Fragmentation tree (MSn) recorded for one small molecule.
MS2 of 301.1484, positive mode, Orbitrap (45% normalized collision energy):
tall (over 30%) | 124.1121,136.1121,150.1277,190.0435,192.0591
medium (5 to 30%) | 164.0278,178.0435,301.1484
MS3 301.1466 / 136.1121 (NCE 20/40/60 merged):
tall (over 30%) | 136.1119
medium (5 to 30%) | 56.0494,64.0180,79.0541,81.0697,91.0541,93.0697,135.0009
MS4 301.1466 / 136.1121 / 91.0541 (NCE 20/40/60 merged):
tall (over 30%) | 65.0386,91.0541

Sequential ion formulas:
C16H21N4S+, minus C7H7N3S gives C9H14N+, minus C2H7N gives C7H7+
By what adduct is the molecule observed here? [M+H]+
Proposed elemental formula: C16H20N4S
Any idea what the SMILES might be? c1nc(N2CC(N3CC4CCCC4C3)C2)c2ccsc2n1
